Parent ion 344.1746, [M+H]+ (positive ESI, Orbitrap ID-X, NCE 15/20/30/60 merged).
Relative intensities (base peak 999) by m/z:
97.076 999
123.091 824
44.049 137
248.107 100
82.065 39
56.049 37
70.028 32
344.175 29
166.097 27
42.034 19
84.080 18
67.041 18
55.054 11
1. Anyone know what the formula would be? C14H25N5O3S
2. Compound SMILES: Cc1c(C(C)NC(=O)NC2CCN(S(C)(=O)=O)CC2)cnn1C
